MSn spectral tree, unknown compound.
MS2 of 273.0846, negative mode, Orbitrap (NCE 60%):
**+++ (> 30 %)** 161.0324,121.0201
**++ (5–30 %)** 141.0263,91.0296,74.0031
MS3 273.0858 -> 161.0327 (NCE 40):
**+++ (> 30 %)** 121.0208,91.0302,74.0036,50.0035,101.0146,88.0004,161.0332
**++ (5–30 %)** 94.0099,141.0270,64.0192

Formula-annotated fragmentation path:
C12H12F3N2O2- -(C6H8O2)-> C6H4F3N2-
1. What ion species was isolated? [M-H]-
2. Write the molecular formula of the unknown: C12H13F3N2O2
3. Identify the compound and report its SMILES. CC1CN(c2ncccc2C(F)(F)F)CC1C(=O)O
